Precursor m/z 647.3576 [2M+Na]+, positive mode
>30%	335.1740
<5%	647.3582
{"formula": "C19H24N2O2", "instrument": "Bruker timsTOF Pro 2", "collision_energy": "20 eV", "ccs": "267.1"}
